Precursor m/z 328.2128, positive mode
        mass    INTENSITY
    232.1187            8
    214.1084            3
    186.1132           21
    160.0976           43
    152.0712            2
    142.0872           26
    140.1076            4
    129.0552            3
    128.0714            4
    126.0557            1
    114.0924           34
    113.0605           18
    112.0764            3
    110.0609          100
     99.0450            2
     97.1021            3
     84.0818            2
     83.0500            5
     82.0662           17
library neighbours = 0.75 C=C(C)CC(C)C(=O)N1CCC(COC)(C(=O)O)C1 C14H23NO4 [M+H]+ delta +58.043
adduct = [M+H]+
candidate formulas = C10H27ClFN9 (-2.1 ppm), C17H29NO5 (+2.9 ppm), C15H26FN5O2 (-4.7 ppm), C16H30N3O2P (-6.2 ppm); 17 CHNOPSFCl formulas within 10 ppm
formula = C17H29NO5
fragments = 186.1132 C9H16NO3+, 160.0976 C7H14NO3+, 142.0872 C7H12NO2+, 114.0924 C6H12NO+, 110.0609 C6H8NO+
smiles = COCC1(C(=O)O)CCN(C(=O)C(C)OC2CCCCCC2)C1
instrument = Bruker timsTOF Pro 2
collision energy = 40 eV
ccs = 181.7
